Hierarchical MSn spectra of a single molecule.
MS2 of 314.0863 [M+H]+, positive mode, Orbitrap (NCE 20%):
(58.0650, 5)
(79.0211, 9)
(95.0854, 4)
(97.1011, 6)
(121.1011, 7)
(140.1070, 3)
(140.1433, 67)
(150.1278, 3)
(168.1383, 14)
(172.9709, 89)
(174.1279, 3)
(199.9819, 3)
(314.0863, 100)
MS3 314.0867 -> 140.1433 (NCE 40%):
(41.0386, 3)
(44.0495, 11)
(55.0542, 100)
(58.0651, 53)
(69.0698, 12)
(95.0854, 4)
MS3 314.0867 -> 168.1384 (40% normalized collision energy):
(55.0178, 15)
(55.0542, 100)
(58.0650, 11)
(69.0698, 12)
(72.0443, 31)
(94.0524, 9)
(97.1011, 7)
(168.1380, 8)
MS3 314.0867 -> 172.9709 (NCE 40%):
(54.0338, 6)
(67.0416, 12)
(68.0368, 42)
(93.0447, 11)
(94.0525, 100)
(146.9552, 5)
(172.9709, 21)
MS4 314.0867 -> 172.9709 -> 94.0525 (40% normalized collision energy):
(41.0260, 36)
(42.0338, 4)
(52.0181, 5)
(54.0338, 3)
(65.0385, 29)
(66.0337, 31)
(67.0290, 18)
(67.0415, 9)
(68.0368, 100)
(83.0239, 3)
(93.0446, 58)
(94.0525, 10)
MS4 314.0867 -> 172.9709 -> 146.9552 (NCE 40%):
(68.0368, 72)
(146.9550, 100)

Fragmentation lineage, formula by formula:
C13H21BrN3O+ -(C4H3BrN2O)-> C9H18N+
C13H21BrN3O+ -(C3H3BrN2)-> C10H18NO+
C13H21BrN3O+ -(C8H15NO)-> C5H6BrN2+ -(Br)-> C5H6N2+
C13H21BrN3O+ -(C8H15NO)-> C5H6BrN2+ -(C2H2)-> C3H4BrN2+
Formula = C13H20BrN3O
Smiles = c1(Br)cnn(C(C)C(=O)NCCC2CCCC2)c1
